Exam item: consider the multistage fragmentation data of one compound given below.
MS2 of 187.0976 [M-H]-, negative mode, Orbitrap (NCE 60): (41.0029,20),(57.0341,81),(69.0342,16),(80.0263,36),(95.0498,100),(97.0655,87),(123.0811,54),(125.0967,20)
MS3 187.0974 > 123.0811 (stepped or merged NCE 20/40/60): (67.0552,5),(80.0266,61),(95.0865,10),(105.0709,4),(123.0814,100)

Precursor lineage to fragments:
C9H15O4- -(CH4O3)-> C8H11O-
Q: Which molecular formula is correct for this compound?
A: C9H16O4
Q: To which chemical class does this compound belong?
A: Lipids and lipid-like molecules > Fatty Acyls > Fatty acids and conjugates
Q: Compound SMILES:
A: O=C(O)CCCCCCCC(=O)O
Q: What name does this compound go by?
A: azelaic acid
Q: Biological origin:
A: Homo sapiens, Fritillaria monantha, among others
